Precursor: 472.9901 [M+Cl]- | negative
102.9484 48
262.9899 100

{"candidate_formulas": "C19H16Cl2N2O4S (-0.2 ppm), C17H18Cl2F2N2OS2 (+0.3 ppm), C11H11ClF4N4O8 (+1.2 ppm), C9H16ClF4N2O9P (-2.5 ppm), C15H8F2N6O6S (+2.9 ppm); 192 CHNOPSFCl formulas within 5 ppm", "formula": "C19H16Cl2N2O4S", "rdbe": "12", "groups": "amide, sulfonamide, benzene ring, furan, aryl chloride", "smiles": "CN(Cc1ccco1)S(=O)(=O)c1ccc(C(=O)Nc2cc(Cl)ccc2Cl)cc1", "instrument": "Orbitrap ID-X", "collision_energy": "60% (normalized)"}
